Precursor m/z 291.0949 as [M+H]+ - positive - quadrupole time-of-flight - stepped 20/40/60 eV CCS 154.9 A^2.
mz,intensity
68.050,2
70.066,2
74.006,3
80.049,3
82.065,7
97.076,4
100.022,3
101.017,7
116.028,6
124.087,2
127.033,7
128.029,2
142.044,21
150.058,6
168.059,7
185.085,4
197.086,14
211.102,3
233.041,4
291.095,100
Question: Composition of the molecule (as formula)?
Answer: C10H18N4O2S2
Question: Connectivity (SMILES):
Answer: Cc1nsc(N2CCN(CCS(C)(=O)=O)CC2)n1
